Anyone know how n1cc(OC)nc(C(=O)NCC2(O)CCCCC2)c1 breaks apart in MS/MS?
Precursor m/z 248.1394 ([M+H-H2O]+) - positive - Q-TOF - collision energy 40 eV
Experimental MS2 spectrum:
s [above 30% of base peak]: m/z 95.0859 [C7H11+], 109.0401 [C5H5N2O+]
m [5-30%]: m/z 137.0351 [C6H5N2O2+], 154.0624 [C6H8N3O2+]
w [below 5%]: m/z 77.0393, 79.0293 [C4H3N2+], 79.0551 [C6H7+], 82.0290 [C4H4NO+], 93.0703 [C7H9+]
Collision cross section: 156.2
